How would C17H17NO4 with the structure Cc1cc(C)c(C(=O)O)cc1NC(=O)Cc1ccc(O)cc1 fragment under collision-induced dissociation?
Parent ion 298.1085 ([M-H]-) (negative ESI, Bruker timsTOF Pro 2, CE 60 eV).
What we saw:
77.040: 3.4 <C6H5->
93.035: 22.0 <C6H5O->
105.034: 3.6 <C7H5O->
107.050: 3.9 <C7H7O->
120.081: 100.0 <C8H10N->
130.068: 7.8 <C9H8N->
132.020: 2.2 <C8H4O2->
134.038: 7.5 <C8H6O2->
145.053: 6.2
146.060: 4.4 <C9H8NO->
160.077: 19.2 <C10H10NO->
Ion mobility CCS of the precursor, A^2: 163.2
